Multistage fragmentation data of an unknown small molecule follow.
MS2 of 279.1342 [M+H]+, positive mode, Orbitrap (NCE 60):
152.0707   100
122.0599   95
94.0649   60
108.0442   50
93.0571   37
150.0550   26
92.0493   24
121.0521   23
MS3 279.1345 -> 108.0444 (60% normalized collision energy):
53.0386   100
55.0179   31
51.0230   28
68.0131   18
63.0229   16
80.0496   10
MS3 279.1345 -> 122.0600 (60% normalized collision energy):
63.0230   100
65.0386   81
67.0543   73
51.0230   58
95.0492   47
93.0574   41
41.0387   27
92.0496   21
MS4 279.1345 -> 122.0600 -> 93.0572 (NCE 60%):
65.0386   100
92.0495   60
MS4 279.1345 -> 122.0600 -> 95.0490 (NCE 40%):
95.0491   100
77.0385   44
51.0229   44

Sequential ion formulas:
C14H19N2O4+ -(C8H13NO3)-> C6H6NO+
C14H19N2O4+ -(C7H11NO3)-> C7H8NO+ -(CHO)-> C6H7N+
C14H19N2O4+ -(C7H11NO3)-> C7H8NO+ -(CHN)-> C6H7O+
1. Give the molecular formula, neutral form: C14H18N2O4
2. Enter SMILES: COCc1cncc(C(=O)N2CCCC(C(=O)O)C2)c1
